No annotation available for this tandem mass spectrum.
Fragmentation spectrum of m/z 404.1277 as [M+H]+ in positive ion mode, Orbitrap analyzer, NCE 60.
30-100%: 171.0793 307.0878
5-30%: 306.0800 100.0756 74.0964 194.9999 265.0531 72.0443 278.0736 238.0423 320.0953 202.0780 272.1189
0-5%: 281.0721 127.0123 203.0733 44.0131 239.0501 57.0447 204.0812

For [M+H]+ the neutral molecule weighs 404.1277 - 1.0073 = 403.1204.
5 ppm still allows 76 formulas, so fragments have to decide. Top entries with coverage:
C11H23ClFN7O4S -0.1 ppm, 100%
C10H23FN7O5PS +0.3 ppm, 99%
C22H18ClN5O +1.1 ppm, 99%
C18H19FN5O3P -1.3 ppm, 100%
C21H18N5O2P +1.5 ppm, 100%
Coverage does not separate C22H18ClN5O from C21H18N5O2P; the formula is C22H18ClN5O (+1.1 ppm, RDBE 16).
Main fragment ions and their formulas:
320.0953 C19H15ClN3+, loss of C3H4N2O
306.0800 C18H13ClN3+, loss of C4H6N2O
272.1189 C18H14N3+, loss of C4H5ClN2O
202.0780 C16H10+, loss of C6H9ClN5O
Annotation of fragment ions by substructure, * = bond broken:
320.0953 *CC1C=C(c2ccc(Cl)cc2)c2ccccc2-n2c(C)nnc21
306.0800 *C1C=C(c2ccc(Cl)cc2)c2ccccc2-n2c(C)nnc21
272.1189 *c1ccc(C2=CC(*)c3nnc(C)n3-c3ccccc32)cc1
Best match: BET-BAY 002 (C22H18ClN5O), SMILES Cc1nnc(CC2C=C(c3ccc(Cl)cc3)c3ccccc3-n3c(C)nnc32)o1
